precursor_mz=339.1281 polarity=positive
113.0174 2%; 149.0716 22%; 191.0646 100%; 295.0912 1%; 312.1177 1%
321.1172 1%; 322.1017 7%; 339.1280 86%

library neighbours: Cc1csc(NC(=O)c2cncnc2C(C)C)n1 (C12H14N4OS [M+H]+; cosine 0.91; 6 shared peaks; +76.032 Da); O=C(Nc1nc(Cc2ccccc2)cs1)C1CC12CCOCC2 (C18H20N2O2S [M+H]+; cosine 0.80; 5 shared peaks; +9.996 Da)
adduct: [M+H]+
formula: C18H18N4OS
name: N-(4-benzyl-1,3-thiazol-2-yl)-4-(propan-2-yl)pyrimidine-5-carboxamide
smiles: CC(C)c1ncncc1C(=O)Nc1nc(Cc2ccccc2)cs1
instrument: Bruker timsTOF Pro 2
collision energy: 20 eV
ccs: 187.2
